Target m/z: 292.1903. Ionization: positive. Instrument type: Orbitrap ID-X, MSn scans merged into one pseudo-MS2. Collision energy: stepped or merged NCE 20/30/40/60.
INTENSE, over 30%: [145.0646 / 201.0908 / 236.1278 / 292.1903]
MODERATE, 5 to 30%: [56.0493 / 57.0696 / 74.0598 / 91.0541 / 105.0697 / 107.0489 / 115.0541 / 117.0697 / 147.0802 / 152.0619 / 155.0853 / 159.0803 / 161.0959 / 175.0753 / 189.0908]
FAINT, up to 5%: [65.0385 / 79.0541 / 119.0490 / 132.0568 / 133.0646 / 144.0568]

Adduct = [M+H]+
Neutral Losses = C4H8 (butene) to 236.1278
Formula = C17H25NO3
Smiles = CC(C)(C)NCC(O)COc1cccc2c1CCCC2=O
Name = Levobunolol
